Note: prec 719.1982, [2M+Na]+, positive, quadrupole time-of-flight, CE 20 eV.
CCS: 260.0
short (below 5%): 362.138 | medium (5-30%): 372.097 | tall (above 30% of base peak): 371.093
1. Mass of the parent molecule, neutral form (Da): 348.1034
2. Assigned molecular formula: C16H14F2N4O3
